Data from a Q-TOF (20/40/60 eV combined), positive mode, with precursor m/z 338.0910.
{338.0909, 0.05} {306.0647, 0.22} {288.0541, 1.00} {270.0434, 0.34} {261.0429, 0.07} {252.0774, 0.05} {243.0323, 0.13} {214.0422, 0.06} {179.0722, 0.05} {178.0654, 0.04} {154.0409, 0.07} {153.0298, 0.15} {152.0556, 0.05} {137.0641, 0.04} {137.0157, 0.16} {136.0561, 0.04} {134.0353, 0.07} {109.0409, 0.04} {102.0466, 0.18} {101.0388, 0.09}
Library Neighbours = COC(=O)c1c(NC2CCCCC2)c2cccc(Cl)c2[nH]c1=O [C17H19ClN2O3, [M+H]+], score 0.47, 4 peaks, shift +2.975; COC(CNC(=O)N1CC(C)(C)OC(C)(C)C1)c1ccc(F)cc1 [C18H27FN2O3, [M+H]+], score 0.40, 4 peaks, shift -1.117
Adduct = [M+H]+
Neutral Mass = 337.0829
Formula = C15H16ClN3O4
Fragments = 306.0647 C14H13ClN3O3+, 288.0541 C14H11ClN3O2+, 270.0434 C14H9ClN3O+, 137.0157 C8H6Cl+, 102.0466 C8H6+
Groups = carboxylic acid, amide, methoxy, benzene ring, pyrazole, aryl chloride
Smiles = O=C(O)c1c(C(=O)NCC(OC)c2cccc(Cl)c2)n[nH]c1C
